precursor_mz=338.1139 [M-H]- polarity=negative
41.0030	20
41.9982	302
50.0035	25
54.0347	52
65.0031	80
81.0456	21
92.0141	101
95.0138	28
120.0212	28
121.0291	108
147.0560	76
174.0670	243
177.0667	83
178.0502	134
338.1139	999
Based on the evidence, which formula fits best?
C18H17N3O4
Functional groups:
ester, amide, methoxy, benzene ring, furan, pyrazole
Which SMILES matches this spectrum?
COC(=O)c1ccc(C(=O)NCc2ccc(-c3ccnn3C)o2)cc1
Instrument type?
Orbitrap ID-X, MSn scans merged into one pseudo-MS2
Which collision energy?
NCE 20/40/45/60 merged
